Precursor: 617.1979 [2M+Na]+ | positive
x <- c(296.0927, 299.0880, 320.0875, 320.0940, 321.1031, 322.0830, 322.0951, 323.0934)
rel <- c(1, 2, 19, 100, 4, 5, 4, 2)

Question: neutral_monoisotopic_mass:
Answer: 297.1035
Question: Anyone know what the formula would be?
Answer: C14H19NO4S
Question: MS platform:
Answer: Bruker timsTOF Pro 2
Question: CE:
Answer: 40 eV
Question: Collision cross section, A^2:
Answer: 239.4
